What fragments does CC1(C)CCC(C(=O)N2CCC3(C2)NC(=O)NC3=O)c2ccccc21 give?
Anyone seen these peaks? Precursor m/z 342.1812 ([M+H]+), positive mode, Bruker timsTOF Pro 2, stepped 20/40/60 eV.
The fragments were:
│ Ion m/z │ norm. int. │ annotation │
│ 159.1177 │ 100 │ C12H15+ │
│ 117.0708 │ 73 │ C9H9+ │
│ 342.1817 │ 63 │ C19H24N3O3+ │
│ 156.0776 │ 40 │ C6H10N3O2+ │
│ 115.0553 │ 10 │ C9H7+ │
│ 91.0551 │ 9 │ C7H7+ │
